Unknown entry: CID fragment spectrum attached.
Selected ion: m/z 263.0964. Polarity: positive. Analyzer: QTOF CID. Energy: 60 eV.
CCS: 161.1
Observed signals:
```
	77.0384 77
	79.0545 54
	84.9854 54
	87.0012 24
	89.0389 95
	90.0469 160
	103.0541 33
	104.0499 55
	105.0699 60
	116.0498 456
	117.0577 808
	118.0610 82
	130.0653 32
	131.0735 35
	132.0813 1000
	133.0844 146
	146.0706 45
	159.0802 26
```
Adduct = [M+H]+
Formula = C12H14N4OS
Name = 2-{[5-(4-ethylphenyl)-4H-1,2,4-triazol-3-yl]sulfanyl}acetamide
Smiles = CCc1ccc(-c2nnc(SCC(N)=O)[nH]2)cc1
